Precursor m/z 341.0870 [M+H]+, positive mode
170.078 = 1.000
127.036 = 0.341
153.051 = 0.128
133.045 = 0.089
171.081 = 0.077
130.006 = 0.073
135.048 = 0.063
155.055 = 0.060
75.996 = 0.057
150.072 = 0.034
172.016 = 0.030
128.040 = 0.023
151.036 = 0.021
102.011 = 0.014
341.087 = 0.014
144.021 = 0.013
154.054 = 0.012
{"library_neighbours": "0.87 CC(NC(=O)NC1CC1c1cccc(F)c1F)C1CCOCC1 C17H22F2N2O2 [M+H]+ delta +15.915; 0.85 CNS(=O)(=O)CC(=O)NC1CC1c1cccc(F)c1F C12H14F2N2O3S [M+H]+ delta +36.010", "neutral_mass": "340.0790", "candidate_formulas": "C11H12F4N4O4 (+0.8 ppm), C16H15ClF2N2O2 (+2.1 ppm), C11H21ClF3O4P (-6.1 ppm), C9H12ClF3N8O (+6.6 ppm); 101 CHNOPSFCl formulas within 10 ppm", "formula": "C16H15ClF2N2O2", "fragments": "170.078 C9H10F2N+, 153.051 C9H7F2+, 127.036 C7H5F2+", "smiles": "Cc1noc(Cl)c1CCC(=O)NC1CC1c1c(F)cccc1F", "instrument": "Bruker timsTOF Pro 2", "collision_energy": "20/40/60 eV combined", "ccs": "170.9"}
